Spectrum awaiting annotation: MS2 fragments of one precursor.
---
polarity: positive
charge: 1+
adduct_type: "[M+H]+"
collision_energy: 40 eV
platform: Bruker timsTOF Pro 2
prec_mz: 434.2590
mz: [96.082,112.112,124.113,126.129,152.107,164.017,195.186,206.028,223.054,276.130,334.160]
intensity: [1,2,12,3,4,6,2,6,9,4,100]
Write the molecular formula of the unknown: C22H35N5O2S
Predicted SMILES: CN1CCN(CC2(C)CCN(CC(=O)Nc3ccccc3SCC(N)=O)CC2)CC1
